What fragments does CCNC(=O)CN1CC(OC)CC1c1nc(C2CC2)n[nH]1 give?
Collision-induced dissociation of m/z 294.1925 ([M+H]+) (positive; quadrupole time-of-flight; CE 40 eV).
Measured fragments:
> 30 % at m/z 80.051 [C5H6N+], 86.061 [C4H8NO+], 136.088 [C7H10N3+], 153.103 [C8H13N2O+], 160.088 [C9H10N3+], 185.129 [C9H17N2O2+], 189.114 [C10H13N4+], 221.141 [C11H17N4O+].
5–30 % at m/z 110.072 [C5H8N3+], 112.076 [C6H10NO+], 122.072 [C6H8N3+], 133.077 [C8H9N2+], 162.104 [C9H12N3+], 172.088 [C10H10N3+].
≤ 5 % at m/z 78.035 [C5H4N+], 148.088 [C8H10N3+].
